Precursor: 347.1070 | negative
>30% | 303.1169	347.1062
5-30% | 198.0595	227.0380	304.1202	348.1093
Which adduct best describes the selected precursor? [M-H]-. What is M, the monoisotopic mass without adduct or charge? 348.1144. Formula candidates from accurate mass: C17H20N2O4S (-0.3 ppm), C9H22ClFN6O3S (-1.1 ppm), C15H22FO6P (+1.4 ppm), C12H23F2O7P (-1.9 ppm); 92 CHNOPSFCl formulas within 10 ppm. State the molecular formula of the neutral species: C17H20N2O4S. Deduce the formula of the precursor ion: C17H19N2O4S-. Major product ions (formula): 303.1169 C16H19N2O2S-; 227.0380 C10H11O4S-; 198.0595 C9H12NO2S-. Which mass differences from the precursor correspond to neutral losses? CO2 (carbon dioxide) to 303.1169. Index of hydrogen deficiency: 9. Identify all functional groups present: carboxylic acid, sulfonamide, benzene ring, pyridine. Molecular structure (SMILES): Cc1ccnc(CNS(=O)(=O)c2cc(C(=O)O)ccc2C(C)C)c1. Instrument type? Bruker timsTOF Pro 2. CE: 20 eV. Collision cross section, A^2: 185.8.
